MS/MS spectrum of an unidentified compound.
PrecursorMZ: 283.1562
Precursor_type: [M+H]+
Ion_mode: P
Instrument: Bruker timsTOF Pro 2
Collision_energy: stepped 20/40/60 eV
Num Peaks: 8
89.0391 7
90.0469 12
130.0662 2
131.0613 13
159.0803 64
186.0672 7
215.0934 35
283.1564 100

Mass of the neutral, [M+H]+ basis: 283.1562 - 1.0073 = 282.1489 Da
Elemental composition C16H18N4O (+3.1 ppm, RDBE 10), picked from 20 formulas within 10 ppm.
Subformula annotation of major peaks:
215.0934 C11H11N4O+, loss of C5H8
186.0672 C10H8N3O+, loss of C6H11N
159.0803 C11H11O+, loss of C5H8N4
90.0469 C7H6+, loss of C9H13N4O
89.0391 C7H5+, loss of C9H14N4O
Annotation: O=C(Cc1ccc(-n2cnnc2)cc1)N1CCC1C1CC1, C16H18N4O
